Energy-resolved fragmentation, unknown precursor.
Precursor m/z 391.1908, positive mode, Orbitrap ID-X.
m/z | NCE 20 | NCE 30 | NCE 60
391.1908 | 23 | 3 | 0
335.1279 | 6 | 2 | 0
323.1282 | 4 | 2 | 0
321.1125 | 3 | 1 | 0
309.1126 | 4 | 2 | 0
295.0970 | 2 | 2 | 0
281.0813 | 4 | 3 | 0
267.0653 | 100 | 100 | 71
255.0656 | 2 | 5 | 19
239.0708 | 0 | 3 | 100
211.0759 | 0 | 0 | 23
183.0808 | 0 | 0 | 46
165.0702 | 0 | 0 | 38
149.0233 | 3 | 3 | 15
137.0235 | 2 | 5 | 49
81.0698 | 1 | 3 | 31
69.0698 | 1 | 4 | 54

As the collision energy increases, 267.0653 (C16H11O4+) gives way to 239.0708 (C15H11O3+) as the dominant ion.
Q: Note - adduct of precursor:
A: [M+H]+
Q: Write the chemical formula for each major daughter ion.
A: 267.0653 C16H11O4+, 255.0656 C15H11O4+, 239.0708 C15H11O3+, 211.0759 C14H11O2+, 81.0698 C6H9+, 69.0698 C5H9+
Q: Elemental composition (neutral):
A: C25H26O4
Q: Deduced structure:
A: CC(C)=CCCC(C)=CCc1cc(-c2coc3cc(O)ccc3c2=O)ccc1O
Q: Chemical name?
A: Corylifol A
